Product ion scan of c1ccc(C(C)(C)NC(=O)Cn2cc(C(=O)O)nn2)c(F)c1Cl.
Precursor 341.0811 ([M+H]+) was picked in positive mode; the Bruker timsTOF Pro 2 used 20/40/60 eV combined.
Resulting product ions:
97.040 17
125.035 14
143.007 100
171.037 53 C9H9ClF+
323.071 26 C14H13ClFN4O2+
341.082 22 C14H15ClFN4O3+
CCS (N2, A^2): 175.1
